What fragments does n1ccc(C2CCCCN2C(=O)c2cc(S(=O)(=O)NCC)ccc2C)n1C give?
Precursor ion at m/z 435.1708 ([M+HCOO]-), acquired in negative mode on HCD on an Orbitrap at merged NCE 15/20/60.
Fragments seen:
44.9978 3
54.0345 2
63.9620 10
64.9699 22
81.0454 4
108.0123 40
198.0597 5
310.1034 2
389.1655 100
